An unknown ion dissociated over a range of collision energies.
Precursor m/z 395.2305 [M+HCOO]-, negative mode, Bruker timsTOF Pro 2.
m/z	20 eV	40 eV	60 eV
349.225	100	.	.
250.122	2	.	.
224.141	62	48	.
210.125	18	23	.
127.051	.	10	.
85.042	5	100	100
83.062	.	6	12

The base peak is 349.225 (C18H29N4O3-) when the collision energy is low and 85.042 (C3H5N2O-) when it is high.
Question: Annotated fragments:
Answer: 349.225 C18H29N4O3-, 224.141 C11H18N3O2-, 210.125 C10H16N3O2-, 127.051 C5H7N2O2-, 85.042 C3H5N2O-, 83.062 C4H7N2-
Question: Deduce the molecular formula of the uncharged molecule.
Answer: C18H30N4O3
Question: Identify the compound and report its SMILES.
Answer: CCC(CC)c1cc(C(=O)NCCNC(=O)NC2CCCCC2)on1
